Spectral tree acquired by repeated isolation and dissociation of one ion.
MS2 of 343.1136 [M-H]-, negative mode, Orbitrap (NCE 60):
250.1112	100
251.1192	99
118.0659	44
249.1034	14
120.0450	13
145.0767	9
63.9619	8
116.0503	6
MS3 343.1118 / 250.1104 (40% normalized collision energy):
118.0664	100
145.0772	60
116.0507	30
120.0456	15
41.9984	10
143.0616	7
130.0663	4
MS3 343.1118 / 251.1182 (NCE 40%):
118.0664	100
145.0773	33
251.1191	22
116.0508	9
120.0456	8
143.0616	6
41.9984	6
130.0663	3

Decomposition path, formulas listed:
C18H19N2O3S-, minus C2H5O2S gives C16H14N2O-
C18H19N2O3S-, minus C2H4O2S gives C16H15N2O-
- Anyone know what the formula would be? C18H20N2O3S
- Putative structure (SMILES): CCS(=O)(=O)Nc1ccc2c(c1)CN(C(=O)c1ccccc1)CC2
